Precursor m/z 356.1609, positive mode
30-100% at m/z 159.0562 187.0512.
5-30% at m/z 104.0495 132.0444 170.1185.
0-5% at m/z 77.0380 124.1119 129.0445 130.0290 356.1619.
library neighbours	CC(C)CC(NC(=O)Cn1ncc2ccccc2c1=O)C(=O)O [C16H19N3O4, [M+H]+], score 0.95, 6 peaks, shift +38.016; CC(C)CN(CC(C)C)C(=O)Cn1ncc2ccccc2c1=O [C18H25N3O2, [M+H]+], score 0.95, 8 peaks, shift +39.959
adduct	[M+H]+
neutral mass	355.1532
candidate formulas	C12H21N9O2S (-0.8 ppm), C19H21N3O4 (+1.2 ppm), C8H22F4N7O2P (+7.7 ppm); 60 CHNOPSFCl formulas within 10 ppm
formula	C19H21N3O4
fragments	187.0512 C10H7N2O2+; 170.1185 C9H16NO2+; 159.0562 C9H7N2O+
diagnostic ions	77.0380 = phenyl
smiles	O=C(O)C1CC2CCCCC2N1C(=O)Cn1ncc2ccccc2c1=O
instrument	Bruker timsTOF Pro 2
collision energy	stepped 20/40/60 eV
ccs	181.6
